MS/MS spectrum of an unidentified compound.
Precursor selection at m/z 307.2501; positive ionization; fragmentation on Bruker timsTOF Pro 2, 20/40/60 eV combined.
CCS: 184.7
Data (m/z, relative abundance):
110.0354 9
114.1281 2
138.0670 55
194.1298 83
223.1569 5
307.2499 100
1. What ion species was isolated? [M+H]+
2. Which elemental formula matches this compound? C17H30N4O
3. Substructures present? urea; pyrazole
4. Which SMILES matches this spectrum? CCc1c(NC(=O)N2CC(C)(C)C2(C)C)cnn1CC(C)C
5. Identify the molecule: N-[5-ethyl-1-(2-methylpropyl)-1H-pyrazol-4-yl]-2,2,3,3-tetramethylazetidine-1-carboxamide
